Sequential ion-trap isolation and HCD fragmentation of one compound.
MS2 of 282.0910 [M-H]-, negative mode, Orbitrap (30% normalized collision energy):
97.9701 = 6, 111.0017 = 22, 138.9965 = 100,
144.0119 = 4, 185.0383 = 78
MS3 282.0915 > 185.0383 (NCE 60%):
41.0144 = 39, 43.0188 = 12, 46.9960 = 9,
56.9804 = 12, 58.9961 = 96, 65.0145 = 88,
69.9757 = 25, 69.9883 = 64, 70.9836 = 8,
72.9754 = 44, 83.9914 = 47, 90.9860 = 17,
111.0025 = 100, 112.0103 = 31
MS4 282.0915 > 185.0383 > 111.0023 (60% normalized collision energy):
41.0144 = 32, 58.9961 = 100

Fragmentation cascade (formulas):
C12H16N3O3S- -(C5H7NO)-> C7H9N2O2S- -(C3H6O2)-> C4H3N2S-
1. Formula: C12H17N3O3S
2. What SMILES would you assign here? CCOC(=O)c1sc(NC(=O)NCC2CC2)nc1C
